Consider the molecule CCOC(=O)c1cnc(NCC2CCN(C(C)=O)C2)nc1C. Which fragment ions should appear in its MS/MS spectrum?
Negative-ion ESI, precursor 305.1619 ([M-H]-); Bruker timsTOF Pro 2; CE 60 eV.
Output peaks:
{92.027: 5, 93.047: 22, 106.042: 7, 107.050: 54, 108.057: 60, 120.057: 100, 124.088: 34, 134.038: 7, 151.040: 5, 179.086: 4, 191.133: 6}
